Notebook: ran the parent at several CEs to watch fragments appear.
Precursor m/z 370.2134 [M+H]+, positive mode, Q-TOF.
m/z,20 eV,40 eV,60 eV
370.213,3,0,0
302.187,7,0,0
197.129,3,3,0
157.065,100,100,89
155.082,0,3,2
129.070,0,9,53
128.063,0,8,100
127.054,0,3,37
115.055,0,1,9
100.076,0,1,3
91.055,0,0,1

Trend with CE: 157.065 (C11H9O+) dominant early, 128.063 (C10H8+) dominant late.
FRAGMENTS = 157.065 C11H9O+, 129.070 C10H9+, 128.063 C10H8+, 127.054 C10H7+
FORMULA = C21H27N3O3
SMILES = c1ccoc1C(NC(=O)N1CC(C)C(N2CCOCC2)C1)c1ccccc1
